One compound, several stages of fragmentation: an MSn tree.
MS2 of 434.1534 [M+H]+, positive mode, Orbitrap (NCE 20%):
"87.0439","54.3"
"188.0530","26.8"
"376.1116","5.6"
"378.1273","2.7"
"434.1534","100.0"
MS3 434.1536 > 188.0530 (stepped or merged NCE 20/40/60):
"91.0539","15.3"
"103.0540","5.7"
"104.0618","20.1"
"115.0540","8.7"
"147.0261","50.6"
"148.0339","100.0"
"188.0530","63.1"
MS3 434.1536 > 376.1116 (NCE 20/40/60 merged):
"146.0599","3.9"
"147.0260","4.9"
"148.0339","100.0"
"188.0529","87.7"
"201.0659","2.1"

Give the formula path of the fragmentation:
C24H24N3O3S+ -(C13H14N2O3)-> C11H10NS+
C24H24N3O3S+ -(C3H6O)-> C21H18N3O2S+
Best-fit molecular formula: C24H23N3O3S
SMILES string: Cc1ccc(-c2csc(Cn3nc(CC4OCCCO4)c4ccccc4c3=O)n2)cc1
Any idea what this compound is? PHT-7.3
